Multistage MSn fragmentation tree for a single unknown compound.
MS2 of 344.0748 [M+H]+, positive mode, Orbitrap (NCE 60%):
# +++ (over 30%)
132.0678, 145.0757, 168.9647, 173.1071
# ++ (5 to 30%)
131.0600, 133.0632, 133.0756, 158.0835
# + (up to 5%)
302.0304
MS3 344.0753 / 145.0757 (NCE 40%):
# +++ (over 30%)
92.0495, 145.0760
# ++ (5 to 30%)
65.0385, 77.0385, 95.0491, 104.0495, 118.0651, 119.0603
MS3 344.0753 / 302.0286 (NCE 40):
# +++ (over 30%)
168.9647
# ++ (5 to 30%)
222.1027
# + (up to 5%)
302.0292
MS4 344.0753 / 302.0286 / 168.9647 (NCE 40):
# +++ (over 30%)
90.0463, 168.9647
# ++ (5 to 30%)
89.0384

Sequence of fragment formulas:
C17H19BrN3+, minus C8H10BrN gives C9H9N2+
C17H19BrN3+, minus C3H6 gives C14H13BrN3+, minus C7H7N3 gives C7H6Br+
{"formula": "C17H18BrN3", "smiles": "CCCn1c(CNc2ccc(Br)cc2)nc2ccccc21"}
